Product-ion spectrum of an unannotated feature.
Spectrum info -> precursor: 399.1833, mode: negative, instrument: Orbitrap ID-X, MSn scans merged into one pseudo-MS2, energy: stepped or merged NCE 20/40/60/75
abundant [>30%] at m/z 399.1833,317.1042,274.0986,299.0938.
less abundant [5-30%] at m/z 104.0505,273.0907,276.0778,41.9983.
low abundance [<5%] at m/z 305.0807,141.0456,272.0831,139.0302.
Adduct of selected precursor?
[M-H]-
Formula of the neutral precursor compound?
C24H24N4O2
Propose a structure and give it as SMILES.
Cc1ccc(-n2[nH]c3c(cnc4ccc(C(=O)NC5CCCCC5)cc43)c2=O)cc1
